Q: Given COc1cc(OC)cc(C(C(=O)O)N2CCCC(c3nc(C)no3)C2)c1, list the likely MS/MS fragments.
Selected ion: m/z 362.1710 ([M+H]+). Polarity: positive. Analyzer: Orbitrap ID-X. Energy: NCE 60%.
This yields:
84.0804 0.07
91.0538 0.08
95.0487 0.07
108.0565 0.08
109.0644 0.06
121.0645 0.05
124.0515 0.33
125.0593 0.07
135.0438 0.10
139.0750 1.00
139.0865 0.17
151.0750 0.27
163.0386 0.30
167.0701 0.06
168.1128 0.07
195.0651 0.09
